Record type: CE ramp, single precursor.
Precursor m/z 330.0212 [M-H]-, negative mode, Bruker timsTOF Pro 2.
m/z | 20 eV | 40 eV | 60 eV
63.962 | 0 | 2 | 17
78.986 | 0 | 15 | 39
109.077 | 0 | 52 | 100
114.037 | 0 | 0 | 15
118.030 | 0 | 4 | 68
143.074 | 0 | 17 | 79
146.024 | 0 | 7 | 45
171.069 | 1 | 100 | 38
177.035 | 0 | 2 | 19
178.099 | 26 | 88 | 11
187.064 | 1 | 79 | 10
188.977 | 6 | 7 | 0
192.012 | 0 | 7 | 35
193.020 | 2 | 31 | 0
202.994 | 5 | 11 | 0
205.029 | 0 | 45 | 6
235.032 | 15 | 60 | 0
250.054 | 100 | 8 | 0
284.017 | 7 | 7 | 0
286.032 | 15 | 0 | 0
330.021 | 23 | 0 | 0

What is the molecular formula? C13H14ClNO5S
Compound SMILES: C1CC1N(CC(=O)O)C(=O)c1cc(S(C)(=O)=O)ccc1Cl
